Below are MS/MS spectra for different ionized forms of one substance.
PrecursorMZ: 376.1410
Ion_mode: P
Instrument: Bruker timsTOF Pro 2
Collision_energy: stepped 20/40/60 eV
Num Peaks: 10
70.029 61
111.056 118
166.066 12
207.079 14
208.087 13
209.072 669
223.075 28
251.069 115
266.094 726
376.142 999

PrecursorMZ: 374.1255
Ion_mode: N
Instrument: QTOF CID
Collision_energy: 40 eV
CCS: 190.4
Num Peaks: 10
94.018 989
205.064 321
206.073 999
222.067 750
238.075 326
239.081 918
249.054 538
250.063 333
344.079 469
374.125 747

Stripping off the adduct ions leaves 375.1337 from 376.1410 as [M+H]+; 375.1328 from 374.1255 as [M-H]-.
FORMULA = C20H17N5O3
FRAGMENTS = from the [M+H]+ precursor, 266.094 C15H12N3O2+; 209.072 C13H9N2O+; 111.056 C5H7N2O+
SMILES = COc1cc(C(=O)Nc2nc3ccccc3n2-c2ccccc2OC)ncn1
